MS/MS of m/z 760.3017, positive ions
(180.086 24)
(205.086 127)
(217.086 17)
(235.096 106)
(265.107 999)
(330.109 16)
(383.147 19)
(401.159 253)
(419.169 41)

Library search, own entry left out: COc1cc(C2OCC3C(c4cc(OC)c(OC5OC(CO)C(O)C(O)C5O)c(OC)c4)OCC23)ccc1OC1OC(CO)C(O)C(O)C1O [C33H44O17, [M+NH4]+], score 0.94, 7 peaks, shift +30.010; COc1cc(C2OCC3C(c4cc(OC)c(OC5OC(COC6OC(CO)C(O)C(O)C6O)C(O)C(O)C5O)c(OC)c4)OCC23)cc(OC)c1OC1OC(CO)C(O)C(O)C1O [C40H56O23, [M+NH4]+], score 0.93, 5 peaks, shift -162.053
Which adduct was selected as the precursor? [M+NH4]+
Empirical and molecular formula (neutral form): C34H46O18
Annotate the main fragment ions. 419.169 C22H27O8+; 401.159 C22H25O7+; 265.107 C14H17O5+; 235.096 C13H15O4+; 205.086 C12H13O3+
Assigned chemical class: Lignan glycosides
From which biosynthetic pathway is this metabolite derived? Shikimates and Phenylpropanoids; Lignans; Furofuranoid lignans
What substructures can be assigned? alcohol, methoxy, glycoside, benzene ring
Which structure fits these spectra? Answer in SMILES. COc1cc(C2OCC3C(c4cc(OC)c(OC5OC(CO)C(O)C(O)C5O)c(OC)c4)OCC23)cc(OC)c1OC1OC(CO)C(O)C(O)C1O
What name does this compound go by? Liriodendrin
Which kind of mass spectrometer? Orbitrap ID-X
CE: 15% (normalized)
